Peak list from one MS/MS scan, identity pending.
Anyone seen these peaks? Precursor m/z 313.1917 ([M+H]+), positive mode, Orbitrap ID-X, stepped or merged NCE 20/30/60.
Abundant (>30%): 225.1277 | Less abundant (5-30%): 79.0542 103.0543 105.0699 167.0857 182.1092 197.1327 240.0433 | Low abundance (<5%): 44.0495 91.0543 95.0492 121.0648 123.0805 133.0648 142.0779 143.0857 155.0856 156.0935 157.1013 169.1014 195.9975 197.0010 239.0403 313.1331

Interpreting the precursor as [M+H]+ gives M = 313.1917 - 1.0073, i.e. 312.1844 Da.
Even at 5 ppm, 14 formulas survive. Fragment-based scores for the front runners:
C10H26FN6O2P +1.7 ppm, 62%
C19H24N2O2 +2.1 ppm, 94%
C9H22F2N8O2 +3.3 ppm, 58%
C14H25ClN6 +4.8 ppm, 67%
Checked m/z 197.1327 again - fits C15H17+ under C19H24N2O2, nothing fits under C14H25ClN6.
Note: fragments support C19H24N2O2 best. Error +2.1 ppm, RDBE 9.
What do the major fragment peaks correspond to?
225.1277 C16H17O+, loss of C3H8N2O
197.1327 C15H17+, loss of C4H8N2O2
182.1092 C14H14+, loss of C5H11N2O2
169.1014 C13H13+, loss of C6H12N2O2
167.0857 C13H11+, loss of C6H14N2O2
123.0805 C8H11O+, loss of C11H14N2O
105.0699 C8H9+, loss of C11H16N2O2
103.0543 C8H7+, loss of C11H18N2O2
79.0542 C6H7+, loss of C13H18N2O2
Substructures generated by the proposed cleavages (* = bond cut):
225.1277 *Cc1ccc(Oc2cc(C)cc(C)c2)c(C)c1
123.0805 *Oc1cc(C)cc(C)c1
105.0699 *c1cc(C)cc(C)c1
103.0543 *c1cc(C)cc(C)c1
These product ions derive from Cc1cc(C)cc(Oc2ccc(CNC(=O)C(C)N)cc2C)c1, molecular formula C19H24N2O2.
